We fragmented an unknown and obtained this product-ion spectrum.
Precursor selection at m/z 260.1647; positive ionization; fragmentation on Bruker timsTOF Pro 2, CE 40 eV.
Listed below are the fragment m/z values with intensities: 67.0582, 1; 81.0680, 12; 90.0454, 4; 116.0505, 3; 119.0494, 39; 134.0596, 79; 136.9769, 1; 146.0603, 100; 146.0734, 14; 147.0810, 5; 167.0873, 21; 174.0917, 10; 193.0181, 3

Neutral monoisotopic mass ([M+H-CH3OH]+): 260.1647 + 31.0189 = 291.1836 Da
Of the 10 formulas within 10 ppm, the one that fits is C17H25NO3 (+0.7 ppm, RDBE 6).
Peak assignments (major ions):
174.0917 C11H12NO+, loss of C5H10O
146.0734 C10H10O+, loss of C6H12NO
146.0603 C9H8NO+, loss of C7H14O
134.0596 C8H8NO+, loss of C8H14O
119.0494 C8H7O+, loss of C8H15NO
Bond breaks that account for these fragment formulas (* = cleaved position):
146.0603 *CNC(=O)c1ccccc1C*
119.0494 *c1ccccc1COC
The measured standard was N-[(2-hydroxy-1-methylcyclohexyl)methyl]-2-(methoxymethyl)benzamide (C17H25NO3), SMILES C1CCC(C)(CNC(=O)c2ccccc2COC)C(O)C1.
